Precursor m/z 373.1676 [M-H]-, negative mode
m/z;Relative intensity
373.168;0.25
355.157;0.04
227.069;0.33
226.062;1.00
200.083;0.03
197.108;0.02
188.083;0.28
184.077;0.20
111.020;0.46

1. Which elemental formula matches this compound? C22H22N4O2
2. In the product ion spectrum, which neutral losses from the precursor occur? H2O (water) to 355.157
3. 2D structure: N#Cc1cccc(CNC(=O)CN2CC(=O)Nc3cccc4c3C2CCC4)c1
4. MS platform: Bruker timsTOF Pro 2
5. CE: 20 eV
6. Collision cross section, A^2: 186.8
